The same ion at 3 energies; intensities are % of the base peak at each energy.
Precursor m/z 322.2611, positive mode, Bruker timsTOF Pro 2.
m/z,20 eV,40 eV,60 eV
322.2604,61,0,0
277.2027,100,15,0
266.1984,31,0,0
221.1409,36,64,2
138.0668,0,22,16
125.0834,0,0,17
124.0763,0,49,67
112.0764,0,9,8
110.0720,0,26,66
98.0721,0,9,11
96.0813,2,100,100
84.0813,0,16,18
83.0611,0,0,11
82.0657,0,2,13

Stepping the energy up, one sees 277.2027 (C15H25N4O+) lose its lead to 96.0813 (C6H10N+).
{"adduct": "[M+H]+", "formula": "C17H31N5O", "name": "N-(1-tert-butyl-3-methyl-1H-pyrazol-5-yl)-2-[3-(dimethylamino)piperidin-1-yl]acetamide", "smiles": "n1c(C)cc(NC(=O)CN2CCCC(N(C)C)C2)n1C(C)(C)C"}
